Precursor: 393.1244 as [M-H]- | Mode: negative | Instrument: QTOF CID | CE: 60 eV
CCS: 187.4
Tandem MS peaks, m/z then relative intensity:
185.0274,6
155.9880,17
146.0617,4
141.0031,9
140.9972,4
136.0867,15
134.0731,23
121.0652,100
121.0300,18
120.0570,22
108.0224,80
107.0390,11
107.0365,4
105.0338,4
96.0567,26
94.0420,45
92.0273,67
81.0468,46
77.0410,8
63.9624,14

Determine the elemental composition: C17H22N4O5S. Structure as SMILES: CCOc1ccc(S(=O)(=O)N2CCCC(c3nncn3C)C2)cc1C(=O)O. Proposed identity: 2-ethoxy-5-{[3-(4-methyl-4H-1,2,4-triazol-3-yl)piperidin-1-yl]sulfonyl}benzoic acid.
